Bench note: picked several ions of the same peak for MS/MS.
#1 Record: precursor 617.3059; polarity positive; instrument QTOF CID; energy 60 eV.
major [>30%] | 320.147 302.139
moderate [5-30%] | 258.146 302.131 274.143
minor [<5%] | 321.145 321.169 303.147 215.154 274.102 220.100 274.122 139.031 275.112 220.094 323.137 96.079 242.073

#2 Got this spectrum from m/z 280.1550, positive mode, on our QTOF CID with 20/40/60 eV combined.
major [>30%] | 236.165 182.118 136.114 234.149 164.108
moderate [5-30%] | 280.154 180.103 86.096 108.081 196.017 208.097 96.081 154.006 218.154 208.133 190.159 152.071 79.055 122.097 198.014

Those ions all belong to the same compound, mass 297.1583 from 617.3059 as [2M+Na]+, 297.1583 from 280.1550 as [M+H-H2O]+.
Formula	C15H23NO5
Fragments	from the [M+H-H2O]+ precursor, 236.165 C14H22NO2+; 234.149 C14H20NO2+; 182.118 C10H16NO2+; 164.108 C10H14NO+; 136.114 C9H14N+
Smiles	O=C(OC1CCC1)N1CCCC(O)(C2(C(=O)O)CCC2)C1
